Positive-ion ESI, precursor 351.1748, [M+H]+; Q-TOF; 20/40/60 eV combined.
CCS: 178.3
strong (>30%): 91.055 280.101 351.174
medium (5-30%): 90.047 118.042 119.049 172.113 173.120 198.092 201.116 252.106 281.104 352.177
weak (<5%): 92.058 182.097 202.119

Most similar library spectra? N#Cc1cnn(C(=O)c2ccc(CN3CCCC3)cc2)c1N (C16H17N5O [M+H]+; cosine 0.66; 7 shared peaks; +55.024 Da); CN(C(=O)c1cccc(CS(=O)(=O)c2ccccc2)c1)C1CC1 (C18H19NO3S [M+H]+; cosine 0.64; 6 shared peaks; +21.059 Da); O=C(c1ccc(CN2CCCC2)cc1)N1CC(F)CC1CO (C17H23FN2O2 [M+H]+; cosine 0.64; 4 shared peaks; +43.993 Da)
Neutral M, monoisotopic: 350.1664
Candidate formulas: C18H26N2O3S (+3.2 ppm), C12H27N6O2PS (+6.1 ppm), C20H27ClO3 (+7.6 ppm); 50 CHNOPSFCl formulas within 10 ppm
What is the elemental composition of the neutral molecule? C18H26N2O3S
What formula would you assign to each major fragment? 280.101 C14H18NO3S+; 252.106 C13H18NO2S+; 201.116 C13H15NO+; 173.120 C12H15N+; 172.113 C12H14N+; 118.042 C8H6O+; 91.055 C7H7+; 90.047 C7H6+
Mass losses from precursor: C4H9N (pyrrolidine) to 280.101
Predicted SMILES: CS(=O)(=O)C1CCCN(C(=O)c2ccc(CN3CCCC3)cc2)C1
